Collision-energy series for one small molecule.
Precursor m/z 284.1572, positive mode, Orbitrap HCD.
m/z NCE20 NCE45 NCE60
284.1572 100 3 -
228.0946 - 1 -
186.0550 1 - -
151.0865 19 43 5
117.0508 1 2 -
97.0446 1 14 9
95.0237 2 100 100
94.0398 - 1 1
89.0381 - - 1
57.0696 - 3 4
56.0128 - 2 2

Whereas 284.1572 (C14H20F2N3O+) is the most intense fragment under gentle conditions, 95.0237 (C4H3N2O+) prevails under harsh ones.
ADDUCT	[M+H]+
FORMULA	C14H19F2N3O
SMILES	CC(C)Cn1cc(C(=O)N2CC3(C2)CC(F)(F)C3)cn1
